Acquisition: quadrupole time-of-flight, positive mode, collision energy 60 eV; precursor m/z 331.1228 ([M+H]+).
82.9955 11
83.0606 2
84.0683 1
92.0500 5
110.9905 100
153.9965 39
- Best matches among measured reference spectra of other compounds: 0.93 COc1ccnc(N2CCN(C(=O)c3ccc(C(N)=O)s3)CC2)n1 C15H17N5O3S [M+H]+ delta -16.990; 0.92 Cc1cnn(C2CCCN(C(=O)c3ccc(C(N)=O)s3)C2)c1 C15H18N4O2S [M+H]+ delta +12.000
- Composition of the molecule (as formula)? C16H18N4O2S
- Which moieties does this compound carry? amide, tertiary amine, pyridine, piperazine, thiophene
- SMILES: NC(=O)c1ccc(C(=O)N2CCN(Cc3ccccn3)CC2)s1
